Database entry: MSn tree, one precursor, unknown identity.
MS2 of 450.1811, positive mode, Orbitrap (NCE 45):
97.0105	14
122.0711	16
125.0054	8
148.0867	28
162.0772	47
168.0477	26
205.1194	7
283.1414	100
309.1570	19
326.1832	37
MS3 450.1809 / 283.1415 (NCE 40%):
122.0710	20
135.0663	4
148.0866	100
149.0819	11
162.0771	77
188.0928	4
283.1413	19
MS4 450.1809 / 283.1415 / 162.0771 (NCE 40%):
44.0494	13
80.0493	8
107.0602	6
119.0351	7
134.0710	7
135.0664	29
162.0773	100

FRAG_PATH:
C21H24N9OS+, minus C8H9NOS gives C13H15N8+, minus C6H7N3 gives C7H8N5+
adduct: [M+H]+
formula: C21H23N9OS
smiles: C1CN(c2ncccn2)CCN1c1ncnc2c1cnn2CCNC(=O)Cc1cccs1
